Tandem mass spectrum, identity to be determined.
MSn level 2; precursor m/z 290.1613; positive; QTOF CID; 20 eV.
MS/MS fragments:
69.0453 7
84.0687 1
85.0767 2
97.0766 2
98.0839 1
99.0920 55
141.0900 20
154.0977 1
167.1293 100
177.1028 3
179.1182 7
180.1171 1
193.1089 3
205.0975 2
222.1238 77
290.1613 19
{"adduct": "[M+H]+", "neutral_mass": "289.1539", "fragments": "222.1238 C11H16N3O2+, 193.1089 C9H13N4O+, 167.1293 C8H15N4+, 99.0920 C5H11N2+, 69.0453 C3H5N2+", "formula": "C14H19N5O2", "groups": "tertiary amine, urea, piperazine, furan, imidazole", "smiles": "N(Cc1ccoc1)C(=O)N1CCN(C)C(c2ncc[nH]2)C1", "name": "N-[(furan-3-yl)methyl]-3-(1H-imidazol-2-yl)-4-methylpiperazine-1-carboxamide"}
